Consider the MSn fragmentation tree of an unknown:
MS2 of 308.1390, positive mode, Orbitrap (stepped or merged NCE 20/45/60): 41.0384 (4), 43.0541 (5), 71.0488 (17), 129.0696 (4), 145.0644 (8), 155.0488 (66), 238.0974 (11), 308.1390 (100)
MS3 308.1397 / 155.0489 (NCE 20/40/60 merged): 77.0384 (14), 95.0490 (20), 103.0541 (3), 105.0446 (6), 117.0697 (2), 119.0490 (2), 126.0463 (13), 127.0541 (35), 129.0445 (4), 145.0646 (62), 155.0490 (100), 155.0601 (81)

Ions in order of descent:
C18H18N3O2+, minus C7H11N3O gives C11H7O+
{"adduct": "[M+H]+", "formula": "C18H17N3O2", "smiles": "C1CC(n2cc(NC(=O)c3cccc4ccccc34)cn2)CO1"}
